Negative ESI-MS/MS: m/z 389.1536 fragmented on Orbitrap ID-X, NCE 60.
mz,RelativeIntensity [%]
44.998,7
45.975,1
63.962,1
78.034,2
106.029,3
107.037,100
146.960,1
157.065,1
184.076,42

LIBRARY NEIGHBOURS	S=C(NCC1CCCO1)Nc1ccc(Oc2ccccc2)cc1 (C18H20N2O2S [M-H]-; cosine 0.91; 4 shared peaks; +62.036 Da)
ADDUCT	[M+HCOO]-
NEUTRAL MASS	344.1558
FORMULA	C19H24N2O2S
SMILES	CC(C)OCCCNC(=S)Nc1ccc(Oc2ccccc2)cc1
